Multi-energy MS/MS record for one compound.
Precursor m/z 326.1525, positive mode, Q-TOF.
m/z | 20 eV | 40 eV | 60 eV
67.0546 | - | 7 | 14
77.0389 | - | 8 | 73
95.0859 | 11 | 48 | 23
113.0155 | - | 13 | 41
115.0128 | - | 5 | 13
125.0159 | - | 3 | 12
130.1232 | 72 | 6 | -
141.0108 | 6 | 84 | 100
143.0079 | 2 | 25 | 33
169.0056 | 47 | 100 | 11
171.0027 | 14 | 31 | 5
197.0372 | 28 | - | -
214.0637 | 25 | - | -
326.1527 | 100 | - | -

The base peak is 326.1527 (C17H25ClNO3+) when the collision energy is low and 141.0108 (C7H6ClO+) when it is high.
{"adduct": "[M+H]+", "fragments": "214.0637 C10H13ClNO2+, 197.0372 C10H10ClO2+, 169.0056 C8H6ClO2+, 141.0108 C7H6ClO+, 130.1232 C7H16NO+, 125.0159 C7H6Cl+, 113.0155 C6H6Cl+, 95.0859 C7H11+", "formula": "C17H24ClNO3", "name": "2-(3-chloro-2-ethoxyphenyl)-N-[(1r,4r)-4-(hydroxymethyl)cyclohexyl]acetamide", "smiles": "CCOc1c(Cl)cccc1CC(=O)NC1CCC(CO)CC1"}
